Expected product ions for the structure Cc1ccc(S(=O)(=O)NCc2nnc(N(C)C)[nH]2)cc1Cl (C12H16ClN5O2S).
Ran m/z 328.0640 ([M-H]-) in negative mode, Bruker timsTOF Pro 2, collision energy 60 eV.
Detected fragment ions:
- Dominant (30-100%): 77.966; 79.982; 104.050; 203.990
- Intermediate (5-30%): 103.043; 140.027; 141.010
- Minor (0-5%): 63.963
Collision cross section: 178.0
